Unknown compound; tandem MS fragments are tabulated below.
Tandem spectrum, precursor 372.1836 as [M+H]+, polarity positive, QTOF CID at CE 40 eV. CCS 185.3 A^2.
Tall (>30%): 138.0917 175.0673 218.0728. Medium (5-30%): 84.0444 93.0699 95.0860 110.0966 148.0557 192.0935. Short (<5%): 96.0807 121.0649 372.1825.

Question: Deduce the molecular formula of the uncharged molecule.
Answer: C19H22FN5O2
Question: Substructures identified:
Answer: lactam; urea; benzene ring; imidazole; aryl fluoride
Question: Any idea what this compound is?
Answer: 1-(2-cyclopropyl-6-oxopiperidin-3-yl)-3-{[3-fluoro-4-(1H-imidazol-1-yl)phenyl]methyl}urea
Question: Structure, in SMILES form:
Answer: c1cc(-n2ccnc2)c(F)cc1CNC(=O)NC1CCC(=O)NC1C1CC1
